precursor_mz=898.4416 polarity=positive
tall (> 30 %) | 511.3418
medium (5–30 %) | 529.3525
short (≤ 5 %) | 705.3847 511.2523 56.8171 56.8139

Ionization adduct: [M+NH4]+
What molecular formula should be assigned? C44H64O18
Assigned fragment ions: 529.3525 C32H49O6+; 511.3418 C32H47O5+
Class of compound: Terpene glycosides
How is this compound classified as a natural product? Terpenoids > Triterpenoids > Oleanane triterpenoids
Substructure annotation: carboxylic acid; ester; ketone; alcohol; glycoside
Which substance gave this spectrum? 22-Acetoxyglycyrrhizin
Structure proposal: CC(=O)OC1CC(C)(C(=O)O)CC2C3=CC(=O)C4C5(C)CCC(OC6OC(C(=O)O)C(O)C(O)C6OC6OC(C(=O)O)C(O)C(O)C6O)C(C)(C)C5CCC4(C)C3(C)CCC12C
What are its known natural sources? Glycyrrhiza inflata, Glycyrrhiza uralensis and 1 more
MS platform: Orbitrap ID-X
CE: NCE 20%
